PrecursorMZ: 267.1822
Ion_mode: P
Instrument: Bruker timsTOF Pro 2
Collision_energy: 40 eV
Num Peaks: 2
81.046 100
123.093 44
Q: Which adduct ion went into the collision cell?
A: [M+H]+
Q: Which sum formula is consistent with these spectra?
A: C13H22N4O2
Q: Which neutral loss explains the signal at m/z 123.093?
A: C6H12N2O2
Q: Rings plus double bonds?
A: 5
Q: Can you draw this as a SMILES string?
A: COC1CC(C(N)=O)N(Cc2cnn(C(C)C)c2)C1
